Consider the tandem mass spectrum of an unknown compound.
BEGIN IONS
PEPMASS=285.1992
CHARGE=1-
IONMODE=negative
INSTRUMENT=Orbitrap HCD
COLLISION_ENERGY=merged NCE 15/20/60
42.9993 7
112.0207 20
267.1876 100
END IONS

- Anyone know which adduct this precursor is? [M-H]-
- What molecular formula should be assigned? C13H27BN2O4
- Write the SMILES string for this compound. NC(CCCCB(O)O)(CCN1CCCCC1)C(=O)O
- Proper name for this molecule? Arginase inhibitor 1
